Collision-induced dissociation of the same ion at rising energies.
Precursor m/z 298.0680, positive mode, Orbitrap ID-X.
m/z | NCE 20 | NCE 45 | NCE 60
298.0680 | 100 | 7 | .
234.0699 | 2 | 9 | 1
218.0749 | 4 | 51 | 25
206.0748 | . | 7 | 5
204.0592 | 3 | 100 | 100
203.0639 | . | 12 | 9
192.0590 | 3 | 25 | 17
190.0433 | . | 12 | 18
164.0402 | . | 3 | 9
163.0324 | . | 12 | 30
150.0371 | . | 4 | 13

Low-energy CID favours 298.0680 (C12H16N3O2S2+), whereas high-energy CID favours 204.0592 (C10H10N3S+).
1. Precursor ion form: [M+H]+
2. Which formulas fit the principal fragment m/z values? 218.0749 C11H12N3S+; 204.0592 C10H10N3S+; 203.0639 C11H11N2S+; 192.0590 C9H10N3S+; 190.0433 C9H8N3S+; 163.0324 C8H7N2S+
3. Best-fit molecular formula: C12H15N3O2S2
4. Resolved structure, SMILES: Cc1nc(N2CC(S(C)(=O)=O)C2)c2c(C)csc2n1
